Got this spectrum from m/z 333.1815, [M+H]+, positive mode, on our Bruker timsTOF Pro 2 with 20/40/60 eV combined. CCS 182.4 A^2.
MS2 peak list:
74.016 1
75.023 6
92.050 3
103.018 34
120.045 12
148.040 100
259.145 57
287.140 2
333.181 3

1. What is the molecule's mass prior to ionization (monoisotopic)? 332.1736
2. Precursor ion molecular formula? C18H25N2O4+
3. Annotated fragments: 259.145 C15H19N2O2+; 148.040 C8H6NO2+; 120.045 C7H6NO+; 103.018 C7H3O+; 75.023 C6H3+
4. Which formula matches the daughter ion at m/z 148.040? C8H6NO2+
5. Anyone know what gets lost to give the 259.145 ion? C3H6O2
6. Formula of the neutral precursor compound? C18H24N2O4
7. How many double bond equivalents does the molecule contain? 8
8. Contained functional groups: ester; amide; benzene ring; pyrrolidine
9. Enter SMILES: CCCC1(C(=O)OCC)CCCN1C(=O)c1ccc(C(N)=O)cc1
